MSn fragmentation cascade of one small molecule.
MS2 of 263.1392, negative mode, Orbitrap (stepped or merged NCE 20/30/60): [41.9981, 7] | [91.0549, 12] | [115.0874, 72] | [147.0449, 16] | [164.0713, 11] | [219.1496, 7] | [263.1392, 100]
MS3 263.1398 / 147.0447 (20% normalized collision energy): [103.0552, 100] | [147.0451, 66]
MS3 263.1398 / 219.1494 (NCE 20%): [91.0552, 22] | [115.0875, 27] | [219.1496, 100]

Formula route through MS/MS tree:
C14H19N2O3-, minus C5H12N2O gives C9H7O2-
C14H19N2O3-, minus CO2 gives C13H19N2O-
ADDUCT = [M-H]-
FORMULA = C14H20N2O3
CLASS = Organic acids and derivatives > Carboxylic acids and derivatives > Amino acids, peptides, and analogues
SMILES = CC(C)C(N)C(=O)NC(Cc1ccccc1)C(=O)O
NAME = H-val-phe-oh
